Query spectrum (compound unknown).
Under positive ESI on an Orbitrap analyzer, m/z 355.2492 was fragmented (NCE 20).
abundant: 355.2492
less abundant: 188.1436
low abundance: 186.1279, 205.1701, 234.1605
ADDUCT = [M+H]+
FORMULA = C21H30N4O
SMILES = C(CN1CCC(NC(=O)CCc2cnn(C)c2C)CC1)c1ccccc1
